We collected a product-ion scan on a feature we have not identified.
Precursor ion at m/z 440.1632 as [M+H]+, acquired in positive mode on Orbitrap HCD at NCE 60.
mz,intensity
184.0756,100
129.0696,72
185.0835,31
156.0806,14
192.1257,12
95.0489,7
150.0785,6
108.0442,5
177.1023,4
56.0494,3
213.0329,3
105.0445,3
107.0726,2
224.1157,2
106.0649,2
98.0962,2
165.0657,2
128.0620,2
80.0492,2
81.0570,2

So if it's [M+H]+, the molecule itself is 440.1632 - 1.0073 = 439.1559 Da.
Elemental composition C23H25N3O4S (-1.5 ppm, RDBE 13), picked from 100 formulas within 5 ppm.
Identify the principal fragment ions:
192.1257 C11H16N2O+, loss of C12H10NO3S
184.0756 C12H10NO+, loss of C11H16N2O3S
177.1023 C10H13N2O+, loss of C13H13NO3S
156.0806 C11H10N+, loss of C12H16N2O4S
150.0785 C8H10N2O+, loss of C15H16NO3S
108.0442 C6H6NO+, loss of C17H20N2O3S
95.0489 C6H7O+, loss of C17H19N3O3S
56.0494 C3H6N+, loss of C20H20N2O4S
Suggested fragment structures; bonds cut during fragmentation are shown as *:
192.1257 *c1cc2n(c1)CCCN(C(C)C)C2=O
184.0756 *Nc1ccc(Oc2ccccc2)cc1
150.0785 *c1cc2n(c1)CCCN(*)C2=O
108.0442 *Nc1ccc(O*)cc1
Name: 1-OXO-N-(4-PHENOXYPHENYL)-2-(PROPAN-2-YL)-1H,2H,3H,4H,5H-PYRROLO[1,2-A][1,4]DIAZEPINE-8-SULFONAMIDE; Formula: C23H25N3O4S; SMILES: CC(C)N1CCCn2cc(S(=O)(=O)Nc3ccc(Oc4ccccc4)cc3)cc2C1=O
